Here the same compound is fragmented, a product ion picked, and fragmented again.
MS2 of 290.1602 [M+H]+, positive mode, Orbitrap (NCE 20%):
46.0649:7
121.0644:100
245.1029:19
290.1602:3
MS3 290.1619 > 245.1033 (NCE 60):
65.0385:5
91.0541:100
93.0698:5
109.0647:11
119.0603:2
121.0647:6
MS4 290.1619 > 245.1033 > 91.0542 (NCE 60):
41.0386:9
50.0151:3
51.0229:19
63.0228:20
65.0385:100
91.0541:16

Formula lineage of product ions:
C14H20N5O2+ -(C2H7N)-> C12H13N4O2+ -(C5H6N4O2)-> C7H7+
Determine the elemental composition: C14H19N5O2
Predicted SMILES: CN(C)C(=O)NCc1cn(Cc2ccccc2OC)nn1
